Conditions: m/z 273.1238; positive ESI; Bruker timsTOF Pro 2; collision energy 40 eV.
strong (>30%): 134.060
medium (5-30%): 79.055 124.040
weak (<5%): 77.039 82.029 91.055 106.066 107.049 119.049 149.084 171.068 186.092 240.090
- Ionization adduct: [M+H-CH3OH]+
- Neutral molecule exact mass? 304.1423
- Ion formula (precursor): C15H17N2O3+
- Fragment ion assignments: 134.060 C8H8NO+, 124.040 C6H6NO2+, 79.055 C6H7+
- Fragment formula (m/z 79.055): C6H7+
- Which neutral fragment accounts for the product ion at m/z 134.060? C7H9NO2
- Which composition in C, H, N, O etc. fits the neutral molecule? C16H20N2O4
- Unsaturation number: 8
- What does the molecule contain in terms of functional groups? amide; methoxy; benzene ring
- Which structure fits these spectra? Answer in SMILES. o1c(C)nc(C(=O)NCc2ccc(C(OC)OC)cc2)c1C
